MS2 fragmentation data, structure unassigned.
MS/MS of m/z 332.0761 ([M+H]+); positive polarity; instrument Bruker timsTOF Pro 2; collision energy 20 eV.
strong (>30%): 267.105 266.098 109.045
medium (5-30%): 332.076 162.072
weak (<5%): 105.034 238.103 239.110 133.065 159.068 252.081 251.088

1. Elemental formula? C17H14FNO3S
2. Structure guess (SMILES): O=S(=O)(Cc1cccc(F)c1)Cc1cc(-c2ccccc2)on1
3. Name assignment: 3-{[(3-fluorophenyl)methanesulfonyl]methyl}-5-phenyl-1,2-oxazole
